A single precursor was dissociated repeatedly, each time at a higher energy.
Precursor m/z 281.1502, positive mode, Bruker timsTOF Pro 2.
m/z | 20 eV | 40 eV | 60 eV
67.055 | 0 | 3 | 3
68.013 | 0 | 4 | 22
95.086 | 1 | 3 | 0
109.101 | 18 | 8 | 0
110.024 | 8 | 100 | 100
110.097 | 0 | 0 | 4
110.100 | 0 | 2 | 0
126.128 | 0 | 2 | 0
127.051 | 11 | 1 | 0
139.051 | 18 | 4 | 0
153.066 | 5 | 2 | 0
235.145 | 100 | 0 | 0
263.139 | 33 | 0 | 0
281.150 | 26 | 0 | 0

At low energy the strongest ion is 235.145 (C13H19N2O2+), but at high energy 110.024 (C5H4NO2+) outgrows it.
Q: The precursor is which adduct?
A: [M+H]+
Q: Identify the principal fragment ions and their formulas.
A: 263.139 C14H19N2O3+, 235.145 C13H19N2O2+, 139.051 C6H7N2O2+, 127.051 C5H7N2O2+, 110.024 C5H4NO2+, 109.101 C8H13+, 68.013 C3H2NO+
Q: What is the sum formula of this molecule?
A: C14H20N2O4
Q: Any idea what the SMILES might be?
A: Cc1ocnc1C(=O)N1CCCC(C(C)(C)C(=O)O)C1
Q: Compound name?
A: 2-methyl-2-[1-(5-methyl-1,3-oxazole-4-carbonyl)piperidin-3-yl]propanoic acid
